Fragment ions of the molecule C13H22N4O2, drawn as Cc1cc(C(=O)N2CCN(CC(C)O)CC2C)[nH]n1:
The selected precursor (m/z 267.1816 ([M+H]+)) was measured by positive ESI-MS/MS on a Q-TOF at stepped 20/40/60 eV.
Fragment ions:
109.0399 100 C5H5N2O+
267.1823 73 C13H23N4O2+
152.0823 30 C7H10N3O+
108.0560 29 C5H6N3+
210.1243 14 C10H16N3O2+
141.1392 12 C8H17N2+
224.1396 12 C11H18N3O2+
192.1133 10 C10H14N3O+
249.1715 6 C13H21N4O+
98.0967 5 C6H12N+
159.1497 5 C8H19N2O+
166.0980 5 C8H12N3O+
84.0810 3 C5H10N+
126.1147 3 C7H14N2+
97.0762 2 C5H9N2+
CCS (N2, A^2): 164.9
